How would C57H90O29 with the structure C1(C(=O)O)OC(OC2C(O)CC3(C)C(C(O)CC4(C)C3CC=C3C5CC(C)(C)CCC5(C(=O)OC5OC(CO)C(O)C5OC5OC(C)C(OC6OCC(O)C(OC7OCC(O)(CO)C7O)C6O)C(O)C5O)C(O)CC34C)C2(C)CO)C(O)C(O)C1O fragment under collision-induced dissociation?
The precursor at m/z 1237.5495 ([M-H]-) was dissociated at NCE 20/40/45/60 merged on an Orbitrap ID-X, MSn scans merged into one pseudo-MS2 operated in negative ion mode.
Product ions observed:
MZ:
55.019,57.034,71.014,75.008,85.029,87.009,89.024,99.009,113.024,131.035,175.024,391.300
int:
17.1,24.6,50.3,53.7,100.0,15.8,16.2,19.8,92.2,18.7,12.4,14.8
ion:
C3H3O-,C3H5O-,C3H3O2-,C2H3O3-,C4H5O2-,C3H3O3-,C3H5O3-,C4H3O3-,C5H5O3-,C5H7O4-,C6H7O6-,-
